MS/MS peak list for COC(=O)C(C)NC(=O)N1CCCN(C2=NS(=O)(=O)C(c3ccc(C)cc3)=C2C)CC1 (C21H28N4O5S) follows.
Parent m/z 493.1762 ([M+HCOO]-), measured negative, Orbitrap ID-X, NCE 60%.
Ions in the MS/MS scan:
strong (>30%): 44.9978 [CHO2-] 318.1277 [C16H20N3O2S-]
medium (5-30%): 235.0541 [C11H11N2O2S-] 248.0626 [C12H12N2O2S-] 185.1077 261.0697 [C13H13N2O2S-]
weak (<5%): 234.0594 [C12H12NO2S-] 184.1004
